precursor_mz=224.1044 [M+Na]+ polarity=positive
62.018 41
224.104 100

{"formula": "C13H15NO", "instrument": "Orbitrap ID-X", "collision_energy": "stepped or merged NCE 20/30/60"}
